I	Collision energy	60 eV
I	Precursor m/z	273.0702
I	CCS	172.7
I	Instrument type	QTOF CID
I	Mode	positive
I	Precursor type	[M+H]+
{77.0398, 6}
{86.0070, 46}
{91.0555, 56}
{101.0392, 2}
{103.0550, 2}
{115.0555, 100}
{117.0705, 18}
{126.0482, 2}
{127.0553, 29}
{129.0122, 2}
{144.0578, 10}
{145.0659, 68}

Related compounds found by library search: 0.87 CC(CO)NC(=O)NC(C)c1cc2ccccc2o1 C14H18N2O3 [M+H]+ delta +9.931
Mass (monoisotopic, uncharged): 272.0619
Formula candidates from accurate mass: C8H18Cl2N4S (0.0 ppm), C14H12N2O2S (+3.6 ppm), C11H11ClF2N4 (-4.1 ppm), C9H12F4N2OS (+8.4 ppm), C15H13O3P (+9.9 ppm); 41 CHNOPSFCl formulas within 10 ppm
Formula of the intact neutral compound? C14H12N2O2S
Give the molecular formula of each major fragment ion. 145.0659 C10H9O+, 127.0553 C10H7+, 115.0555 C9H7+, 91.0555 C7H7+, 86.0070 C3H4NS+
What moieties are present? amide, benzene ring, furan, thiazole
Translate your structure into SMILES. Cc1c(CNC(=O)c2cncs2)oc2ccccc12
